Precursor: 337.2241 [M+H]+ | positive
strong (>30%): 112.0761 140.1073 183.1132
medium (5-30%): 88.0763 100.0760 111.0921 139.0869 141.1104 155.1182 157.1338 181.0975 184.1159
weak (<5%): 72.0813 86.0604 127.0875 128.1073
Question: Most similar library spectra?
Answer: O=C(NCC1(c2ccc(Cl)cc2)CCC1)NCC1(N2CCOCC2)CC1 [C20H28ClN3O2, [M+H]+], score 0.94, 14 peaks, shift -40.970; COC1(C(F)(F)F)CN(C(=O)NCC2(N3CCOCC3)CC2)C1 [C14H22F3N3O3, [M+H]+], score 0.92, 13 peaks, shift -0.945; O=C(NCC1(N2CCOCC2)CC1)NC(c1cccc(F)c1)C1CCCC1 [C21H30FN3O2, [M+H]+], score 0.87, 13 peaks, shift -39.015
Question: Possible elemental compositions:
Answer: C17H28N4O3 (+2.0 ppm), C15H30F2N4S (+2.7 ppm), C11H29N8O2P (+5.1 ppm), C12H26F2N8O (-8.7 ppm); 18 CHNOPSFCl formulas within 10 ppm
Question: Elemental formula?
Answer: C17H28N4O3
Question: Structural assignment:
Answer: O=C(NCC1CC(=O)N(C2CC2)C1)NCC1(N2CCOCC2)CC1
Question: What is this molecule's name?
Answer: 1-[(1-cyclopropyl-5-oxopyrrolidin-3-yl)methyl]-3-{[1-(morpholin-4-yl)cyclopropyl]methyl}urea
Question: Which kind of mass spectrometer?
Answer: Bruker timsTOF Pro 2
Question: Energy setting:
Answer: 40 eV
Question: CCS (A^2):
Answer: 172.9
